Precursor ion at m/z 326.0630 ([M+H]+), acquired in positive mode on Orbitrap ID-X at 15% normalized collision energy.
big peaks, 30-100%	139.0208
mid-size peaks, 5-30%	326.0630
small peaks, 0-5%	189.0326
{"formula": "C13H15N3O3S2", "fragments": "139.0208 C7H7OS+", "smiles": "Cc1scc(C(=O)NS(=O)(=O)c2cnc3n2CCC3)c1C"}
